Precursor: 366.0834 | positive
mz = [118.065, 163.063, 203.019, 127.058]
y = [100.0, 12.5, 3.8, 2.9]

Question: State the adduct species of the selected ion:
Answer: [M+H]+
Question: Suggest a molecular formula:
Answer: C17H19NO4S2
Question: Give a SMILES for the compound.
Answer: c1cc(S(=O)(=O)N2c3ccccc3CC2C(=O)O)sc1C(C)(C)C
Question: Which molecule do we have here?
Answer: 1-[(5-tert-butylthiophen-2-yl)sulfonyl]-2,3-dihydro-1H-indole-2-carboxylic acid
Question: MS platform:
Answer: Bruker timsTOF Pro 2
Question: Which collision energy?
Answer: 40 eV
Question: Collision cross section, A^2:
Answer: 178.4
